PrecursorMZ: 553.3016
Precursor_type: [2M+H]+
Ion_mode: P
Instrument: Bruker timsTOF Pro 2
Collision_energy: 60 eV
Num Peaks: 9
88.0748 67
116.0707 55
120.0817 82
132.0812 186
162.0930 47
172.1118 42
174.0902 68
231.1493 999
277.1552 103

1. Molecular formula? C15H20N2O3
2. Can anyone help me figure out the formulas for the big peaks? 277.1552 C15H21N2O3+; 231.1493 C14H19N2O+; 132.0812 C9H10N+
3. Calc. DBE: 7
4. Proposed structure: CCC(C(=O)O)N1CCc2c(cccc2NC(C)=O)C1
